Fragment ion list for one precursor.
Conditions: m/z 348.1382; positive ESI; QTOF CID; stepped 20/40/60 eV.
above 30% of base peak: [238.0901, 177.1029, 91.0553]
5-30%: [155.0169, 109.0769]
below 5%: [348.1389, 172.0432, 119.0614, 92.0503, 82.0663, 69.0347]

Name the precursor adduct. [M+H]+. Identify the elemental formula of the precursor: C17H22N3O3S+. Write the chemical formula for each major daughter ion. 238.0901 C12H16NO2S+, 177.1029 C10H13N2O+, 91.0553 C7H7+. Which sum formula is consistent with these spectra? C17H21N3O3S. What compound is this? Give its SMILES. Cc1ccc(S(=O)(=O)NC2(c3noc(C4CC4)n3)CCCC2)cc1.
